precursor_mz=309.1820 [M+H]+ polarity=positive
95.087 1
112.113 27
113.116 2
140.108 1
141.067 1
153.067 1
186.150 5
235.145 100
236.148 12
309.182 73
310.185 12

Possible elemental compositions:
C17H20N6 (-0.7 ppm), C16H30ClFS (+2.1 ppm), C15H29ClO4 (-2.3 ppm), C16H24N2O4 (+3.6 ppm), C10H25N6O3P (+7.0 ppm); 24 CHNOPSFCl formulas within 10 ppm
Identify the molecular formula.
C16H24N2O4
Formula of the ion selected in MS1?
C16H25N2O4+
For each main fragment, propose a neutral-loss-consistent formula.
235.145 C13H19N2O2+; 186.150 C10H20NO2+; 112.113 C7H14N+
What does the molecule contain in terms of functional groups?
ester, amide, pyrrolidine
Give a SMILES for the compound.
CCOC(=O)C1(C(C)C)CCN(C(=O)Cc2cc(C)on2)C1
MS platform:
Bruker timsTOF Pro 2
Which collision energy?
20 eV
Collision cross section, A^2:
173.9
